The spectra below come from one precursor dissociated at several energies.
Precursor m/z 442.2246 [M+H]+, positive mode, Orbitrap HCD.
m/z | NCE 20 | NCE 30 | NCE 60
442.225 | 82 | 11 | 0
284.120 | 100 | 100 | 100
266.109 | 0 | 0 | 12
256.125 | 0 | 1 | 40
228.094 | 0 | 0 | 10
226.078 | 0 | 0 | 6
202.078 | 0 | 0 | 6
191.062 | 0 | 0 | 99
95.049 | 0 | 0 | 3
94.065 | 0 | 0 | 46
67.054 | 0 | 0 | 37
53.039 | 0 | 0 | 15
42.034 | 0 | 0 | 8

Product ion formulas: 284.120 C16H15FN3O+; 266.109 C16H13FN3+; 256.125 C15H15FN3+; 94.065 C6H8N+; 67.054 C5H7+; 53.039 C4H5+. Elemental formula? C23H28FN5O3. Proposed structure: C1CCN(c2ccc(-c3ccc(F)cc3)nn2)CC1C(=O)N1CCN(C(=O)OCC)CC1.
